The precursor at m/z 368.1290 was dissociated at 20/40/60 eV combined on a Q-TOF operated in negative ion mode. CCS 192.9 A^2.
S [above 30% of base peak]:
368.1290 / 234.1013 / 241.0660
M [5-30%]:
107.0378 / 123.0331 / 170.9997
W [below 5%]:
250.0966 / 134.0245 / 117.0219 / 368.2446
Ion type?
[M-H]-
From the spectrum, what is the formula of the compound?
C16H23N3O5S
Predicted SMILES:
CN1CCOC(C(=O)Nc2cc(S(=O)(=O)N3CCCC3)ccc2O)C1
